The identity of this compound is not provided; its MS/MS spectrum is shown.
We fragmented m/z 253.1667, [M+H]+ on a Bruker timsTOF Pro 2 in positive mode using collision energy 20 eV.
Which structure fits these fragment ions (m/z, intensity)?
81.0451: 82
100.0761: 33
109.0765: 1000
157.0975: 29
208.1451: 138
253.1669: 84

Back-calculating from [M+H]+, 253.1667 - 1.0073 yields a neutral mass of 252.1594 Da.
Candidates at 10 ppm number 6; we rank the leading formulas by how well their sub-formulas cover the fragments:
C12H20N4O2 +3.2 ppm, 100%
C9H21FN4O3 -1.4 ppm, 3%
C10H25N2O3P -3.4 ppm, 3%
C11H24O6 +8.5 ppm, 0%
Going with C12H20N4O2 here - most fragments fit it, +3.2 ppm off, RDBE 5.
Product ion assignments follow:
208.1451 C11H18N3O+, loss of formamide (or NH3 + CO) (CH3NO)
109.0765 C6H9N2+, loss of C6H12N2O2
100.0761 C5H10NO+, loss of C7H11N3O
81.0451 C4H5N2+, loss of C8H16N2O2
Substructures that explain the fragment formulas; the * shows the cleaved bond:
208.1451 *C1CC(OC)CN1Cc1ccnn1CC
109.0765 *Cc1ccnn1CC
100.0761 *C1CC(OC)CN1*
Confirmed: CCn1nccc1CN1CC(OC)CC1C(N)=O (C12H20N4O2).
